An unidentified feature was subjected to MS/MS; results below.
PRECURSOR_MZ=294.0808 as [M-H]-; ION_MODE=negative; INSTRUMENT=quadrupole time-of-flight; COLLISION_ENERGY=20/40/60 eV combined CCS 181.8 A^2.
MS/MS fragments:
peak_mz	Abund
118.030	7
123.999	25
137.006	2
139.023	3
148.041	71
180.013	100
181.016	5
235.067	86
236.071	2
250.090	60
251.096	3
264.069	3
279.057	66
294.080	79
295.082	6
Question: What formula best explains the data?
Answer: C14H17NO4S
Question: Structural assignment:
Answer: CS(=O)c1ccc(C(=O)N2CCC(C)(C(=O)O)C2)cc1
